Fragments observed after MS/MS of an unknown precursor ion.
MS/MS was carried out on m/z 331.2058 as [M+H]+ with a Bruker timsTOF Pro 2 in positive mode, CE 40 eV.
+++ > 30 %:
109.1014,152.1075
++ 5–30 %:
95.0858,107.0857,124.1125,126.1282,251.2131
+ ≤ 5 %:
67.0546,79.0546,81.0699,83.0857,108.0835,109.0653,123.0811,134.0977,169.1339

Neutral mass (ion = [M+H]+): 331.2058 - 1.0073 = 330.1985 Da.
Taking C16H30N2O3S from the 24 candidates at 10 ppm (+2.5 ppm error, RDBE 3).
Going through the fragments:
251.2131 C15H27N2O+, loss of CH4O2S
152.1075 C9H14NO+, loss of C7H17NO2S
126.1282 C8H16N+, loss of C8H15NO3S
109.1014 C8H13+, loss of C8H18N2O3S
95.0858 C7H11+, loss of C9H20N2O3S
Fragment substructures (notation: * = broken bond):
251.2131 *C(CC)(CC)CNC(=O)N1CC2CCCCC2C1
152.1075 *C(=O)N1CC2CCCCC2C1
126.1282 *N1CC2CCCCC2C1
109.1014 *CC1CCCCC1C*
Result: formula C16H30N2O3S, SMILES CCC(CC)(CNC(=O)N1CC2CCCCC2C1)S(C)(=O)=O
